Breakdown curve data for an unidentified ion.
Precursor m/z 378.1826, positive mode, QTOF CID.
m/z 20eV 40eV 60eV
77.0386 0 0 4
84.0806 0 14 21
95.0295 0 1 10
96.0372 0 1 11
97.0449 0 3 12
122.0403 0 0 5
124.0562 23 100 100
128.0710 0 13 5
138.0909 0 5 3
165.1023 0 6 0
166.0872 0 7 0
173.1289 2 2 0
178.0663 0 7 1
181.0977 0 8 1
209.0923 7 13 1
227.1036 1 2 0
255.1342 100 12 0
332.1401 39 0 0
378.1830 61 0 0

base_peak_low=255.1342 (C12H19N2O4+); base_peak_high=124.0562 (C7H7FN+)
Question: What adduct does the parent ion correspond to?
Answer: [M+H]+
Question: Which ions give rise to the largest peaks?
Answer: 332.1401 C17H19FN3O3+; 255.1342 C12H19N2O4+; 209.0923 C10H13N2O3+; 128.0710 C6H10NO2+; 124.0562 C7H7FN+; 97.0449 C6H6F+; 96.0372 C6H5F+; 84.0806 C5H10N+
Question: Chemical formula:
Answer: C19H24FN3O4
Question: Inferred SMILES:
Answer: CCOC(=O)NC1CCCN(C(=O)C2CC(=O)N(c3ccc(F)cc3)C2)C1
